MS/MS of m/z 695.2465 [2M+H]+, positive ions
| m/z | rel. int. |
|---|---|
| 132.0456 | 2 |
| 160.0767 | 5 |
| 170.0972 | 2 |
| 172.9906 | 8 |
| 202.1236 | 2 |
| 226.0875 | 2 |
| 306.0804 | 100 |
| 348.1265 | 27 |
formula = C18H21NO4S
fragments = 348.1265 C18H22NO4S+; 306.0804 C15H16NO4S+; 172.9906 C6H5O4S+
smiles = CC(C)c1ccc2c(c1)CCCN2C(=O)c1ccc(S(C)(=O)=O)o1
instrument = Bruker timsTOF Pro 2
collision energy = 60 eV
ccs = 264.9
